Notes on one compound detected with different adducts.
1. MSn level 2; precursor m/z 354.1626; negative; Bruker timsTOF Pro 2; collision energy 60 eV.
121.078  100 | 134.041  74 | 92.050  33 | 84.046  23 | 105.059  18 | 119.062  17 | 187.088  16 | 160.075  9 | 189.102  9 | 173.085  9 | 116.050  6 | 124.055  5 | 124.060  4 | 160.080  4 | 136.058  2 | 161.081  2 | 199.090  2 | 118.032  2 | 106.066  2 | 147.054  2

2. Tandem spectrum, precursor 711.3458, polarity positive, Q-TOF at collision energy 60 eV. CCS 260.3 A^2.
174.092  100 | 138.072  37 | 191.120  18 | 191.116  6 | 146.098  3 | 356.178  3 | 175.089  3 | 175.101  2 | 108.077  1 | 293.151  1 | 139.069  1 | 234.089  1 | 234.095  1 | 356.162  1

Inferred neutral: 355.1699 from 354.1626 as [M-H]-, 355.1693 from 711.3458 as [2M+H]+
Deduce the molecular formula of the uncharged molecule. C20H22FN3O2
Which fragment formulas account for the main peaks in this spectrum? from the [2M+H]+ precursor, 191.116 C11H15N2O+; 138.072 C8H9FN+
2D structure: Cc1cc(F)ccc1NCC(=O)NCc1cccc(NC(=O)C2CC2)c1
